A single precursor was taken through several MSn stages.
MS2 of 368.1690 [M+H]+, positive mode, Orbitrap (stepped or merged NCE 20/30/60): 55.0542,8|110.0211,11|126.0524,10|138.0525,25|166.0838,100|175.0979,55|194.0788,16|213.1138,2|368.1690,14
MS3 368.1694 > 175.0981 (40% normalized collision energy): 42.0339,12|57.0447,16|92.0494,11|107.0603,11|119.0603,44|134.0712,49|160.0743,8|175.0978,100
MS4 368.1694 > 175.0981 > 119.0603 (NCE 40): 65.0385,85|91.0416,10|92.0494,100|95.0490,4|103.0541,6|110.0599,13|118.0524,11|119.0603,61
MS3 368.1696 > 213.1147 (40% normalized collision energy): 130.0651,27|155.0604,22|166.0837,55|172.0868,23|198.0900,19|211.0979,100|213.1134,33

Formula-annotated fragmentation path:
C17H21F3N5O+ -(C8H10F3NO)-> C9H11N4+ -(C2H4N2)-> C7H7N2+
So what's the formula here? C17H20F3N5O. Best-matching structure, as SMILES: Cn1cnc(-c2cccc(NC(=O)C3CCCN(CC(F)(F)F)C3)c2)n1.
